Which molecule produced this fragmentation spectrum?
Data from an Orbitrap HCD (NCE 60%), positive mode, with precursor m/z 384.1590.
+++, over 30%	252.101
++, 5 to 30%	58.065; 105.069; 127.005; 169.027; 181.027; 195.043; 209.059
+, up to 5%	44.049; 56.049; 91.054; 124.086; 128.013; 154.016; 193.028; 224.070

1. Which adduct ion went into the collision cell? [M+H]+
2. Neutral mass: 383.1513
3. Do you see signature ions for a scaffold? 91.054 = benzyl/tropylium
4. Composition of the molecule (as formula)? C20H22ClN5O
5. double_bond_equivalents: 12
6. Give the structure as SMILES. O=C(CCc1ccccc1)N1CCCN(c2nnc3ccc(Cl)cn23)CC1
7. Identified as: 1-(4-{6-CHLORO-[1,2,4]TRIAZOLO[4,3-A]PYRIDIN-3-YL}-1,4-DIAZEPAN-1-YL)-3-PHENYLPROPAN-1-ONE
